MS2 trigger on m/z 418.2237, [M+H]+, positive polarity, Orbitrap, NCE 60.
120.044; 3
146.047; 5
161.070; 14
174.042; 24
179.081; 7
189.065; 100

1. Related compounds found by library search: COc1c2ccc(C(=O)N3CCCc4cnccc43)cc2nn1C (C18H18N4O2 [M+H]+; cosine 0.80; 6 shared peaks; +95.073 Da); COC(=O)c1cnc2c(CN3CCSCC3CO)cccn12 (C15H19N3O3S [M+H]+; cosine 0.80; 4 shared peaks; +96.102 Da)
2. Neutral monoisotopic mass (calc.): 417.2165
3. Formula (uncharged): C24H27N5O2
4. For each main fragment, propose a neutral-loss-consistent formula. 189.065 C10H9N2O2+; 161.070 C9H9N2O+
5. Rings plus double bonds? 14
6. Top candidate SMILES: C(=O)(c1ccc2c(OC)n(C)nc2c1)N1CC(n2c(C(C)(C)C)nc3ccccc32)C1
